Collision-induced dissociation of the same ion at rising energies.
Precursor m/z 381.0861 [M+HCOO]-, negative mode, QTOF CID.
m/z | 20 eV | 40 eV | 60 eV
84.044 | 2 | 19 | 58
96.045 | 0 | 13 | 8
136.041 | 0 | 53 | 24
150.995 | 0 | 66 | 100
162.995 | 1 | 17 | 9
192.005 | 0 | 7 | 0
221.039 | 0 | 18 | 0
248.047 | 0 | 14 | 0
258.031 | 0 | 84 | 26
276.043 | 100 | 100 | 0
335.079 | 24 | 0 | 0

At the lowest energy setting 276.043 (C14H11ClNO3-) is the base peak; at the highest, 150.995 (C8H4ClO-) is.
{"fragments": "335.079 C16H16ClN2O4-; 276.043 C14H11ClNO3-; 258.031 C14H9ClNO2-; 248.047 C13H11ClNO2-; 221.039 C12H10ClO2-; 162.995 C9H4ClO-; 150.995 C8H4ClO-; 96.045 C5H6NO-", "formula": "C16H17ClN2O4", "smiles": "NC(=O)CC1(O)CCCN(C(=O)c2cc3cc(Cl)ccc3o2)C1", "name": "2-[1-(5-chloro-1-benzofuran-2-carbonyl)-3-hydroxypiperidin-3-yl]acetamide"}
